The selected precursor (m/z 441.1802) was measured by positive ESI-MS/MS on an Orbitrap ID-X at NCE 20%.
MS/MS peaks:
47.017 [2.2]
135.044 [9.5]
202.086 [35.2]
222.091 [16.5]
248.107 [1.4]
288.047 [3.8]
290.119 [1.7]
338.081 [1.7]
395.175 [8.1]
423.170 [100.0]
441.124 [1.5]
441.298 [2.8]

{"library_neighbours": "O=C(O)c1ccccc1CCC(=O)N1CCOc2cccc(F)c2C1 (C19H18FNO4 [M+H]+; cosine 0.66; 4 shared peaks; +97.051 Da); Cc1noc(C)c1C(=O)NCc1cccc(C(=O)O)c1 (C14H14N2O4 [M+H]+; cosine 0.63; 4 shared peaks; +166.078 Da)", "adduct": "[M+H]+", "formula": "C27H24N2O4", "smiles": "COc1ccc(-c2nc(CN3C(=O)C(O)(c4ccc(C)cc4)c4ccccc43)c(C)o2)cc1"}
